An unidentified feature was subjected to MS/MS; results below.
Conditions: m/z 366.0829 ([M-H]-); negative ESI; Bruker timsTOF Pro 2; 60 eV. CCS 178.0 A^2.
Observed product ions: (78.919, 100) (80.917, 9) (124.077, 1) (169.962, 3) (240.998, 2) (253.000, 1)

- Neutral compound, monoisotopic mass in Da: 367.0895
- Assign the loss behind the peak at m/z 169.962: C10H16N2O2
- Diagnostic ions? 78.919 = bromide
- What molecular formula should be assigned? C16H22BrN3O2
- Connectivity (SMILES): CNC(=O)C1CCN(C(C)C(=O)Nc2cccc(Br)c2)CC1
